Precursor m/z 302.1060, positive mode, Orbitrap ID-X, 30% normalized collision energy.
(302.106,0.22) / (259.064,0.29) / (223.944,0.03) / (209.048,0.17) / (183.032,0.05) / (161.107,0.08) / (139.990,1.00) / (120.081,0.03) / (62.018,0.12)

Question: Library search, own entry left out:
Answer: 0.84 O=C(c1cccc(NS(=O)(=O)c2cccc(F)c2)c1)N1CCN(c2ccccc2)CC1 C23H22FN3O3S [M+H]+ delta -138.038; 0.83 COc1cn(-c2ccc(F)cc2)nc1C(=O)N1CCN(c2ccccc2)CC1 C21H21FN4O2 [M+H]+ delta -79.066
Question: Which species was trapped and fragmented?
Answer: [M+H]+
Question: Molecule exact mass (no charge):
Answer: 301.0982
Question: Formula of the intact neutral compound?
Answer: C16H16ClN3O
Question: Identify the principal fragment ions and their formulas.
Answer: 259.064 C14H12ClN2O+; 209.048 C10H10ClN2O+; 183.032 C8H8ClN2O+; 161.107 C10H13N2+; 139.990 C6H3ClNO+
Question: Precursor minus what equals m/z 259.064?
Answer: C2H5N
Question: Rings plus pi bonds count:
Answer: 10
Question: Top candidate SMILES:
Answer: O=C(c1cccnc1Cl)N1CCN(c2ccccc2)CC1
Question: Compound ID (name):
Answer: 1-(2-CHLORONICOTINOYL)-4-PHENYLPIPERAZINE
